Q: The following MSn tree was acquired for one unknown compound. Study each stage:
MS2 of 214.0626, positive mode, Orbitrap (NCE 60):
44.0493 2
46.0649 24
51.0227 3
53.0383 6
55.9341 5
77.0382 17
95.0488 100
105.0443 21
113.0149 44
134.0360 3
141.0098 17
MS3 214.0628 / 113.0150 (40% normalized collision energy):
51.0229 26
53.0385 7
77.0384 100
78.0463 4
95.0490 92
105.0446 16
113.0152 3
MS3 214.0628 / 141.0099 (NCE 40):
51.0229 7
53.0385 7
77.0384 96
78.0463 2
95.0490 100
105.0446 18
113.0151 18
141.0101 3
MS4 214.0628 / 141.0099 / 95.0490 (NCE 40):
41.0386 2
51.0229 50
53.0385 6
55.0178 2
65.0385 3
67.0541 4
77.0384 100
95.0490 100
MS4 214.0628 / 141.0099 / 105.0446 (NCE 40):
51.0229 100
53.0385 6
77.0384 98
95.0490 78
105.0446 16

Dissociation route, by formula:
C10H13ClNO2+, minus C4H7NO2 gives C6H6Cl+
C10H13ClNO2+, minus C3H7NO gives C7H6ClO+
Question: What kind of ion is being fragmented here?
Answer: [M+H]+
Question: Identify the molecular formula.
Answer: C10H12ClNO2
Question: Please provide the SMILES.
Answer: CN(C)C(C(=O)O)c1ccc(Cl)cc1
